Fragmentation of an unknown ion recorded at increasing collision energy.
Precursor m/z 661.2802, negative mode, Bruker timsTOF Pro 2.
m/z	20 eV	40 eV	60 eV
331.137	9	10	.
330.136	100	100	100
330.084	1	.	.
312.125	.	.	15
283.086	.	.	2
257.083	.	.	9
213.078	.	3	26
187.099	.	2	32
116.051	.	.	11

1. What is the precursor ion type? [2M-H]-
2. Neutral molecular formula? C19H17N5O
3. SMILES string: CCc1n[nH]c(-c2ccccc2NC(=O)c2ccc(CC#N)cc2)n1
